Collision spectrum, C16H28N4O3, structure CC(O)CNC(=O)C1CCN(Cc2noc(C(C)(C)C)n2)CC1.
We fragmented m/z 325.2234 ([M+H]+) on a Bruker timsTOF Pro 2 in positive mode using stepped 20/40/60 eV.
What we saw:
STRONG: 199.145	325.224	96.082
MEDIUM: 126.092	250.155	138.092	156.103	124.077
CCS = 186.4
